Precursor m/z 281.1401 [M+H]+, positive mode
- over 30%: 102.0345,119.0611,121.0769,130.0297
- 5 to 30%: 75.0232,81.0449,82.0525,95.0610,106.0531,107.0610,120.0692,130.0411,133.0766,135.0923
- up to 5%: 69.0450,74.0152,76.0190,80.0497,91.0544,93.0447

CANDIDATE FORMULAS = C8H18ClFN8 (+0.4 ppm), C16H16N4O (+1.5 ppm), C11H16F4N4 (+6.1 ppm); 20 CHNOPSFCl formulas within 10 ppm
FORMULA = C16H16N4O
FRAGMENTS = 130.0297 C8H4NO+, 121.0769 C7H9N2+, 119.0611 C7H7N2+, 102.0345 C7H4N+, 81.0449 C4H5N2+
SMILES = N#Cc1ccc(C(=O)NCC2CCn3ccnc3C2)cc1
NAME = 4-cyano-N-({5H,6H,7H,8H-imidazo[1,2-a]pyridin-7-yl}methyl)benzamide
INSTRUMENT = Bruker timsTOF Pro 2
COLLISION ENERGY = 60 eV
CCS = 171.3
